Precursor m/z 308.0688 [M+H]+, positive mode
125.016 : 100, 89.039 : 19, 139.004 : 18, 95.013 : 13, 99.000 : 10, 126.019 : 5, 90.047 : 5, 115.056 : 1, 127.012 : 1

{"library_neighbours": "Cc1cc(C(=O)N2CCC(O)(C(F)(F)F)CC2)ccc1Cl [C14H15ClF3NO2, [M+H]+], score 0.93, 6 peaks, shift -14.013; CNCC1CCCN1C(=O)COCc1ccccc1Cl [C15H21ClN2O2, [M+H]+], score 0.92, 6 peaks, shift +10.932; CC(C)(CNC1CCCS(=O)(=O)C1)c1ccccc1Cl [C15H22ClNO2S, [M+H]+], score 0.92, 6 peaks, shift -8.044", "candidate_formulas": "C15H14ClNO4 (+1.3 ppm), C16H9F4NO (-1.6 ppm), C11H15F2N3OS2 (-3.1 ppm), C8H10F5N3O4 (+7.7 ppm); 64 CHNOPSFCl formulas within 10 ppm", "formula": "C15H14ClNO4", "fragments": "139.004 C6H3O4+, 125.016 C7H6Cl+, 95.013 C5H3O2+, 90.047 C7H6+, 89.039 C7H5+", "diagnostic_ions": "125.016 = chlorobenzyl", "rdbe": "9", "groups": "carboxylic acid; amide; benzene ring; furan; aryl chloride", "smiles": "O=C(O)c1ccc(C(=O)NCCCc2ccccc2Cl)o1", "name": "5-{[3-(2-chlorophenyl)propyl]carbamoyl}furan-2-carboxylic acid", "instrument": "Bruker timsTOF Pro 2", "collision_energy": "60 eV", "ccs": "166.2"}
